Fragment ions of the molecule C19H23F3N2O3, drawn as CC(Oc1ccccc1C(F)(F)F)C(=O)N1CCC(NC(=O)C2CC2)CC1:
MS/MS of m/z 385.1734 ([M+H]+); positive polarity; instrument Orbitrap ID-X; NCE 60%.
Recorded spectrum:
strong (>30%): 56.0492 69.0332 82.0648 84.0804 138.0910
medium (5-30%): 58.0648 67.0538 70.0648 83.0726 110.0961 124.0753 143.0300 149.0395 152.1067 155.1176 189.0520
